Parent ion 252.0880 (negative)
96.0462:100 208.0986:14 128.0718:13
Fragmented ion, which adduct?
[M-H]-
Which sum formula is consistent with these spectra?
C12H15NO5
What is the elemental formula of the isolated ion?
C12H14NO5-
Resolved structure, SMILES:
O=C(CC1CCOC1)NCc1ccc(C(=O)O)o1
Instrument:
Bruker timsTOF Pro 2
Collision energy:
20 eV
Collision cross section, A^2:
163.4
